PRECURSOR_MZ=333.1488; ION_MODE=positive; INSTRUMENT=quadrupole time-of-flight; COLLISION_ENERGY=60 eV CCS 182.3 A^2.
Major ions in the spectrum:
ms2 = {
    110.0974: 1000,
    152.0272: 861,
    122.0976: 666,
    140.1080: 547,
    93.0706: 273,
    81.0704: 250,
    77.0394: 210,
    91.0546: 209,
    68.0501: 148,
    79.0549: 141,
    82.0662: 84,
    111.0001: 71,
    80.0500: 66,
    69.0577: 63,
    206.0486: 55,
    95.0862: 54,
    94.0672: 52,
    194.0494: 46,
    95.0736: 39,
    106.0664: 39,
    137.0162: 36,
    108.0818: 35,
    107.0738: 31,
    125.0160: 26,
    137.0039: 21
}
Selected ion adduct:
[M+H]+
Predicted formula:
C17H21ClN4O
Structure, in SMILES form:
Cn1c(CN2CCC(O)(C3CC3)C2)nnc1-c1ccc(Cl)cc1
